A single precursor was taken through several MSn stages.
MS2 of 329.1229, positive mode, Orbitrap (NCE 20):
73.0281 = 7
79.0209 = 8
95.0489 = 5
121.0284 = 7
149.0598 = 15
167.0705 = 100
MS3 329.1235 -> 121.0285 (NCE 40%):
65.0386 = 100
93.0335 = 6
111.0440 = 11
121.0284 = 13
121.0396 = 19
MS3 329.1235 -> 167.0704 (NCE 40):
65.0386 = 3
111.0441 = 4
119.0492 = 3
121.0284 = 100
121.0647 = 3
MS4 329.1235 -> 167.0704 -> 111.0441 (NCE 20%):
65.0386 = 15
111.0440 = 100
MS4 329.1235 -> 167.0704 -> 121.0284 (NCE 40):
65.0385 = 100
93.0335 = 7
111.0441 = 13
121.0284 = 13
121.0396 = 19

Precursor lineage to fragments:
C15H21O8+ -(C8H16O6)-> C7H5O2+
C15H21O8+ -(C6H10O5)-> C9H11O3+ -(C3H4O)-> C6H7O2+
C15H21O8+ -(C6H10O5)-> C9H11O3+ -(C2H6O)-> C7H5O2+
adduct: [M+H]+
formula: C15H20O8
smiles: O=C(CCOC1OC(CO)C(O)C(O)C1O)c1ccc(O)cc1
